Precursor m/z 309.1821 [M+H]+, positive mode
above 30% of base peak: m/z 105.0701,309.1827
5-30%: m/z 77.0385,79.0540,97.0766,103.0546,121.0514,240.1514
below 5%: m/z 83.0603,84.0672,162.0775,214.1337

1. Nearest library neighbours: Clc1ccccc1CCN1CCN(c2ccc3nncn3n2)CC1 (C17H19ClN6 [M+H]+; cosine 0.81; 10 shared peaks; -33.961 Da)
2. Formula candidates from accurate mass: C17H20N6 (-0.4 ppm), C14H29O5P (-1.4 ppm), C14H29FN2S2 (-2.6 ppm), C14H26F2N2OS (+4.6 ppm), C10H25N6O3P (+7.3 ppm); 23 CHNOPSFCl formulas within 10 ppm
3. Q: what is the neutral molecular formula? C17H20N6
4. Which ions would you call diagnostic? 77.0385 = phenyl
5. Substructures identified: tertiary amine, benzene ring, piperazine
6. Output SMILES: c1ccc(CCN2CCN(c3ccc4nncn4n3)CC2)cc1
7. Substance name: 1-(2-phenylethyl)-4-{[1,2,4]triazolo[4,3-b]pyridazin-6-yl}piperazine
8. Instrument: Bruker timsTOF Pro 2
9. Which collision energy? 20/40/60 eV combined
10. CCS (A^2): 180.8
